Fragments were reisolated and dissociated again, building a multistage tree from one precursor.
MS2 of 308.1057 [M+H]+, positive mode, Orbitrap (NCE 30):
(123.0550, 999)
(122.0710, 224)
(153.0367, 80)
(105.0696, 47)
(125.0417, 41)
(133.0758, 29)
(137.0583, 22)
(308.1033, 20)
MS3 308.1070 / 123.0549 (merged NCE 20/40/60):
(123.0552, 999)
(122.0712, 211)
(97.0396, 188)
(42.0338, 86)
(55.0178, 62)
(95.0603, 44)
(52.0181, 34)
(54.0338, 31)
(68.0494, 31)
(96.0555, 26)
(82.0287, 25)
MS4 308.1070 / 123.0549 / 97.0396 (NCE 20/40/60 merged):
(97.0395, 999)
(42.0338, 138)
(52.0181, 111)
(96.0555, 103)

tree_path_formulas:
C14H18N3O3S+, minus C8H11NO2S gives C6H7N2O+, minus C2H2 gives C4H5N2O+
State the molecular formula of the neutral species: C14H17N3O3S. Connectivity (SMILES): Cc1ccc(C)c(S(=O)(=O)NCCn2ncccc2=O)c1.
